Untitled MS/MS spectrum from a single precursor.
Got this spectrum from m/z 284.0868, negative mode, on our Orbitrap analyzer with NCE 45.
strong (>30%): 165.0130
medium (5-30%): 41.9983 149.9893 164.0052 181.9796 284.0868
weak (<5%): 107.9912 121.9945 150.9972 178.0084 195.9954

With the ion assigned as [M-H]-, the free molecule has mass 284.0868 + 1.0073 = 285.0941.
5 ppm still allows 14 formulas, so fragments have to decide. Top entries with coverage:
C11H18ClF2NO3 -0.9 ppm, 90%
C9H14F3N3O4 +1.5 ppm, 90%
C15H15N3OS +1.7 ppm, 94%
C12H16FN3O2S -2.3 ppm, 94%
C14H17ClFNO2 +3.1 ppm, 90%
Coverage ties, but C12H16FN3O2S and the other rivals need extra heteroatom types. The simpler C15H15N3OS is right (+1.7 ppm; RDBE 10).
Top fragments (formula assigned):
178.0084 C7H4N3OS-, loss of C8H10
165.0130 C7H5N2OS-, loss of C8H9N
164.0052 C7H4N2OS-, loss of C8H10N
150.9972 C6H3N2OS-, loss of C9H11N
149.9893 C6H2N2OS-, loss of C9H12N
121.9945 C5H2N2S-, loss of C10H12NO
41.9983 CNO-, loss of C14H14N2S; cyanate
The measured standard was 2-{[(1-phenylethyl)amino]methyl}-3H,4H-thieno[3,2-d]pyrimidin-4-one (C15H15N3OS), SMILES CC(NCc1nc(=O)c2sccc2[nH]1)c1ccccc1.
